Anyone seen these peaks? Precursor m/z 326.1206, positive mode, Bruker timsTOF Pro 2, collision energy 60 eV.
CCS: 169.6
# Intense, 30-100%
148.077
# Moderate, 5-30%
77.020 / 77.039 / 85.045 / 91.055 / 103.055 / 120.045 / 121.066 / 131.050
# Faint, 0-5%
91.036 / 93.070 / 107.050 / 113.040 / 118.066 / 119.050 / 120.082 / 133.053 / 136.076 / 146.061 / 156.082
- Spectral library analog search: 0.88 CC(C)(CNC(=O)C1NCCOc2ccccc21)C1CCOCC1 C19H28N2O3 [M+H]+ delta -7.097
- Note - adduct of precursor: [M+H]+
- Calc. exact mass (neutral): 325.1126
- what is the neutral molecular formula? C16H17F2NO4
- Top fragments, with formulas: 103.055 C8H7+, 93.070 C7H9+, 91.055 C7H7+, 91.036 C4H5F2+, 85.045 C5H6F+, 77.039 C6H5+, 77.020 C3H3F2+
- Loss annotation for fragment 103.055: C8H11F2NO4
- Structure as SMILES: O=C(O)C1c2ccccc2OCCN1C(=O)CC1CC(F)(F)C1
- Assigned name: 4-[2-(3,3-difluorocyclobutyl)acetyl]-2,3,4,5-tetrahydro-1,4-benzoxazepine-5-carboxylic acid
